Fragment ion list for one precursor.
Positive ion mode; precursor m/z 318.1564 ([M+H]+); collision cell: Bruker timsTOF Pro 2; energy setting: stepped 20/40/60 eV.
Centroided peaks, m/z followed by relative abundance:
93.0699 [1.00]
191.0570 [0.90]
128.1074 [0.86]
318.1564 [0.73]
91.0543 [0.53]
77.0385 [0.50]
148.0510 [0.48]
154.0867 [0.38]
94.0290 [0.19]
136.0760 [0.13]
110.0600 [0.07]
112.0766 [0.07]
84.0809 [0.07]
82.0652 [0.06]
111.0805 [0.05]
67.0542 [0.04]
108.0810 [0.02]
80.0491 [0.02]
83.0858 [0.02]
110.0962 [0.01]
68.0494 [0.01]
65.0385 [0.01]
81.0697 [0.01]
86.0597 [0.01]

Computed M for [M+H]+: 318.1564 - 1.0073 = 317.1491
We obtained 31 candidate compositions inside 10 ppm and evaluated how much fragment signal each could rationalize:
C15H19N5O3 +1.1 ppm, 100%
C15H27NO2S2 +2.5 ppm, 91%
C14H23NO7 +5.3 ppm, 91%
C13H18F3N5O +8.8 ppm, 100%
Rather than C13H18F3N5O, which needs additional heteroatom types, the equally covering C15H19N5O3 is selected (+1.1 ppm, RDBE 9).
Key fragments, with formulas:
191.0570 C8H7N4O2+, loss of C7H13NO
154.0867 C8H12NO2+, loss of C7H8N4O
148.0510 C7H6N3O+, loss of C8H14N2O2
128.1074 C7H14NO+, loss of C8H6N4O2
93.0699 C7H9+, loss of C8H11N5O3
91.0543 C7H7+, loss of C8H13N5O3
77.0385 C6H5+, loss of C9H15N5O3
Record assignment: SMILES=O=C(NCc1nc(-c2ccco2)n[nH]1)N1C2CCC1CC(O)C2; formula=C15H19N5O3
